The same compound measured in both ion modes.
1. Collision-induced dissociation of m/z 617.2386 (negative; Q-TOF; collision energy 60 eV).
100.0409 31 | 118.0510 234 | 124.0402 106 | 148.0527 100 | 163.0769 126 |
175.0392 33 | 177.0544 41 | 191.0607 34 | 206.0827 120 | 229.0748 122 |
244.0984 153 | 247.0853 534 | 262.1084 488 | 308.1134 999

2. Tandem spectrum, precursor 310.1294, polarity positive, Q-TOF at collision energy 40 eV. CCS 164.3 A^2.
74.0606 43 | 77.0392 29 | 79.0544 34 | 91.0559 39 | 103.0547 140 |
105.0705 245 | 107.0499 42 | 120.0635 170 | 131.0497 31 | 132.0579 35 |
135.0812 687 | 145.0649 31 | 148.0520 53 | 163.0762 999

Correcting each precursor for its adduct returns 309.1229 from 617.2386 as [2M-H]-, 309.1221 from 310.1294 as [M+H]+.
Determine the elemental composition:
C15H19NO6
For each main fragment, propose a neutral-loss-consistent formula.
from the [2M-H]- precursor, 308.1134 C15H18NO6-; 262.1084 C14H16NO4-; 244.0984 C14H14NO3-; 163.0769 C10H11O2-; 118.0510 C4H8NO3-
Proposed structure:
COc1ccc2c(c1)CC(C(=O)NCC(C)(O)C(=O)O)CO2
